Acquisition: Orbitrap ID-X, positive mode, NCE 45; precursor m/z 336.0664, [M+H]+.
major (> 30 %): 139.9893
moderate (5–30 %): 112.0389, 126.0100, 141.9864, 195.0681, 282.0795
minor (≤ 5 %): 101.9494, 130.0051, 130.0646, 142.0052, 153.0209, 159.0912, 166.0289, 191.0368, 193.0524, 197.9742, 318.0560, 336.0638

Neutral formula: C16H15Cl2N3O. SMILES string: c1ccc(C(=O)Nc2cccc(Cl)c2N2CCCC2)c(Cl)n1.
